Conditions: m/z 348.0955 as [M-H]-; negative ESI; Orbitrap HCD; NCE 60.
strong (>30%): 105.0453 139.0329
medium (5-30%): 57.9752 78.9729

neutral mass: 349.1031
candidate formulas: C15H19N5OS2 (-0.9 ppm), C10H22F2N3O4PS (-2.6 ppm), C12H20N3O7P (-3.2 ppm), C11H19ClF3N3O4 (+3.3 ppm), C10H19F3N3O5P (+3.8 ppm); 44 CHNOPSFCl formulas within 5 ppm
formula: C15H19N5OS2
fragments: 139.0329 C6H7N2S-, 105.0453 C6H5N2-
smiles: O=C(Nc1nc(C2CC2)cs1)NC1CCN(c2nccs2)CC1
